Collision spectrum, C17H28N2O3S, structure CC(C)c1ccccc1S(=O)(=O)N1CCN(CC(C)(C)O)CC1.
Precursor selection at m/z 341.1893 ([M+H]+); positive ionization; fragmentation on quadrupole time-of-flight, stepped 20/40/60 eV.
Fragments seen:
s (> 30 %): 341.1898 [C17H29N2O3S+]; 323.1791 [C17H27N2O2S+]; 99.0919 [C5H11N2+]; 98.0966 [C6H12N+] | m (5–30 %): 140.1313 [C8H16N2+]; 139.1232 [C8H15N2+]; 112.1122 [C7H14N+]; 98.0837 [C5H10N2+]; 97.0762 [C5H9N2+]; 71.0728 [C4H9N+]; 70.0653 [C4H8N+] | w (≤ 5 %): 125.1079 [C7H13N2+]; 110.0964 [C7H12N+]; 96.0809 [C6H10N+]; 86.0966 [C5H12N+]; 84.0806 [C5H10N+]; 84.0681 [C4H8N2+]; 83.0605 [C4H7N2+]; 82.0651 [C5H8N+]
CCS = 181.3
